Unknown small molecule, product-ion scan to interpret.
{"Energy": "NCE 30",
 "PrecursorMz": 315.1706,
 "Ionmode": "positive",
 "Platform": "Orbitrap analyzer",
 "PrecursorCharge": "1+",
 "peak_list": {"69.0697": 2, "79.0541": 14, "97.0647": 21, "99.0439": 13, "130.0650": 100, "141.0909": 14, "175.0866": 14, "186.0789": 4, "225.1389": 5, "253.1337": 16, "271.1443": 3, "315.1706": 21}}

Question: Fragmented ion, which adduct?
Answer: [M+H]+
Question: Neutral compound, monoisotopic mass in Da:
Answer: 314.1630
Question: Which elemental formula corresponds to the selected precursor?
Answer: C18H23N2O3+
Question: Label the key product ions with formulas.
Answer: 253.1337 C16H17N2O+; 225.1389 C15H17N2+; 175.0866 C10H11N2O+; 141.0909 C8H13O2+; 130.0650 C9H8N+; 99.0439 C5H7O2+; 97.0647 C6H9O+; 79.0541 C6H7+
Question: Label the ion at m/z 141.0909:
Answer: C8H13O2+
Question: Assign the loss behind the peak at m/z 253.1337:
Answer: C2H6O2
Question: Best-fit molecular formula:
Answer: C18H22N2O3
Question: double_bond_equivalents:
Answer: 9
Question: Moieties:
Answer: amide, benzene ring, indole
Question: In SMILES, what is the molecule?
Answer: O=C(Cn1ccc2ccccc21)NC1CCC2OCCOC2C1
